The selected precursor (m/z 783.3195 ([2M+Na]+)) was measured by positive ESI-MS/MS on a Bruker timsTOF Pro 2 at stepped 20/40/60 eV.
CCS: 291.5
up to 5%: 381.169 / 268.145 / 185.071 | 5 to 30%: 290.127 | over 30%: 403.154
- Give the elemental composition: C21H21FN4O2
- Precursor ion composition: C42H42F2N8NaO4+
- Label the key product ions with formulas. 403.154 C21H21FN4NaO2+; 290.127 C16H17N3NaO+; 268.145 C16H18N3O+
- Canonical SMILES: Cc1cc(C(=O)N2CCC(Oc3ncccc3F)CC2)nn1-c1ccccc1
